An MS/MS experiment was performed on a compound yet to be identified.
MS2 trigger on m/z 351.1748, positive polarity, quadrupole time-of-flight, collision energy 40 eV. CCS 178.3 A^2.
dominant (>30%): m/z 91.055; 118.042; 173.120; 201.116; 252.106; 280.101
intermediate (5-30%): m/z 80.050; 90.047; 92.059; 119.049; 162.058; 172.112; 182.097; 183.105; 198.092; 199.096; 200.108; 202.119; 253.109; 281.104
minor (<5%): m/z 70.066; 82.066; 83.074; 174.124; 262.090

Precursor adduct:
[M+H]+
Give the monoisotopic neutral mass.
350.1664
What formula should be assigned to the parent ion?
C18H27N2O3S+
Fragment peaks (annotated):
280.101 C14H18NO3S+; 201.116 C13H15NO+; 91.055 C7H7+
Peak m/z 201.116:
C13H15NO+
Which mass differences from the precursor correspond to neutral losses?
C4H9N (pyrrolidine) to 280.101
Is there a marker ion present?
91.055 = benzyl/tropylium
Which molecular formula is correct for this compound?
C18H26N2O3S
double_bond_equivalents:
7
Predicted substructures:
amide; tertiary amine; benzene ring; piperidine; pyrrolidine
Inferred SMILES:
c1cc(CN2CCCC2)ccc1C(=O)N1CCCC(S(C)(=O)=O)C1
Name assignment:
3-methanesulfonyl-1-{4-[(pyrrolidin-1-yl)methyl]benzoyl}piperidine
